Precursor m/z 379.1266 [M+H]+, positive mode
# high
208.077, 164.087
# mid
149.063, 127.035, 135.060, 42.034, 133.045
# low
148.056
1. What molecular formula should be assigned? C19H17F3N2O3
2. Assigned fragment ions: 208.077 C11H11FNO2+; 164.087 C10H11FN+; 149.063 C9H8FN+; 148.056 C9H7FN+; 135.060 C9H8F+; 133.045 C9H6F+; 127.035 C7H5F2+; 42.034 C2H4N+
3. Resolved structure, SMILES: COC(=O)N1CCc2ccc(F)cc2C1C(=O)NCc1c(F)cccc1F
4. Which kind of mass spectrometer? Orbitrap ID-X
5. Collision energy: NCE 60
